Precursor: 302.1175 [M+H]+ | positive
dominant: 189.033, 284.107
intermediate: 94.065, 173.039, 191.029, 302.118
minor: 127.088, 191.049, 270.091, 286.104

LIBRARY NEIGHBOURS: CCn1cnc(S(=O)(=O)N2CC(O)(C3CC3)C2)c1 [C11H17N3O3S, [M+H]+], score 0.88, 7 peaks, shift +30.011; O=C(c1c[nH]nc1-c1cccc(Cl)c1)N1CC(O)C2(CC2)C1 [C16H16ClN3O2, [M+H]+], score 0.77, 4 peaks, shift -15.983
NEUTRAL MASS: 301.1096
CANDIDATE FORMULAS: C9H20FN3O5S (-1.8 ppm), C12H19N3O4S (+2.0 ppm), C15H18F3NS (-3.3 ppm), C9H17F2N3O6 (+5.6 ppm); 42 CHNOPSFCl formulas within 10 ppm
FORMULA: C12H19N3O4S
FRAGMENTS: 284.107 C12H18N3O3S+; 189.033 C6H9N2O3S+; 173.039 C6H9N2O2S+; 94.065 C6H8N+
SMILES: COCCn1cc(S(=O)(=O)N2CC(O)C3(CC3)C2)cn1
NAME: 5-{[1-(2-methoxyethyl)-1H-pyrazol-4-yl]sulfonyl}-5-azaspiro[2.4]heptan-7-ol
INSTRUMENT: Bruker timsTOF Pro 2
COLLISION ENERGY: 20 eV
CCS: 169.7
